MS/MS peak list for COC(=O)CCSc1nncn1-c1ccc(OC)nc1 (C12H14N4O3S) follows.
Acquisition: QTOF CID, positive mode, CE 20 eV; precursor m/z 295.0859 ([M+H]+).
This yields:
TALL (>30%): 209.050
MEDIUM (5-30%): 263.061 / 295.086 / 211.047
SHORT (<5%): 87.044
